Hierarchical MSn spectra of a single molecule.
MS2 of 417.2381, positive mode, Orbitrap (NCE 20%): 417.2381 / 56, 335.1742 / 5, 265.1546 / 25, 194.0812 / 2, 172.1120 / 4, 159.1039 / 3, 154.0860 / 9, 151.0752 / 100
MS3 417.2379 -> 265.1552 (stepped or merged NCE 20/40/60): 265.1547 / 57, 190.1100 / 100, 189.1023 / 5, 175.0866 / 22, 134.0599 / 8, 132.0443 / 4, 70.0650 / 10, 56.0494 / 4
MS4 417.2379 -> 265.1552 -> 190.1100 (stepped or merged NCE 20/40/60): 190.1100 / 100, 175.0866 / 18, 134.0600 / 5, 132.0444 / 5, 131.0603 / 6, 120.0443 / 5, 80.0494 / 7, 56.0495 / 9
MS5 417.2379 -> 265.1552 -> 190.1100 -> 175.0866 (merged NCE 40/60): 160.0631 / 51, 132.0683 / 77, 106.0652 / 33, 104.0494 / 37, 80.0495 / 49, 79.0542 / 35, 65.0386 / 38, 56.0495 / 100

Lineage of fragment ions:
C23H33N2O5+ -(C9H12O2)-> C14H21N2O3+ -(C3H7O2)-> C11H14N2O+ -(CH3)-> C10H11N2O+
1. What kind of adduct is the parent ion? [M+H]+
2. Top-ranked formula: C23H32N2O5
3. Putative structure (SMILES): COc1ccc(OC)c(COCC(O)CN2CCN(c3ccccc3OC)CC2)c1
